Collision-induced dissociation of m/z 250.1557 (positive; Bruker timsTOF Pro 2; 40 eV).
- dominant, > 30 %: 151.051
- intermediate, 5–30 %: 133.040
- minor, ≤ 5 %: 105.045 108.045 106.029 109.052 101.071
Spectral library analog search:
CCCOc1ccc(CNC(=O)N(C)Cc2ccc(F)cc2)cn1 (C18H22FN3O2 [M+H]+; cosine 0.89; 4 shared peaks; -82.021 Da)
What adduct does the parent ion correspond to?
[M+H]+
Formulas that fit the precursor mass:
C13H19N3O2 (+2.8 ppm), C12H24ClNO2 (-4.5 ppm), C8H20ClN7 (+6.2 ppm); 5 CHNOPSFCl formulas within 10 ppm
MolecularFormula:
C13H19N3O2
Fragment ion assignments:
151.051 C7H7N2O2+, 133.040 C7H5N2O+, 108.045 C6H6NO+, 105.045 C6H5N2+
Candidate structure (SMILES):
CC(C)Oc1ccc(CNC(=O)N2CCC2)cn1
